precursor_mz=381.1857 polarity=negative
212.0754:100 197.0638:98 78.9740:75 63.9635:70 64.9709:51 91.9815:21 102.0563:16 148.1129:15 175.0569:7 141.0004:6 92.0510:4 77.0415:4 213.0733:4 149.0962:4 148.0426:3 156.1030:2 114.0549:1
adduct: [M-H]-
candidate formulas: C19H30N2O4S (+0.9 ppm), C17H33ClFN2O2P (-5.9 ppm), C19H30F4OS (-6.2 ppm); 68 CHNOPSFCl formulas within 10 ppm
formula: C19H30N2O4S
smiles: CCN(CC(=O)O)C1CCN(S(=O)(=O)c2ccccc2C(C)(C)C)CC1
instrument: Bruker timsTOF Pro 2
collision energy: 60 eV
ccs: 193.3
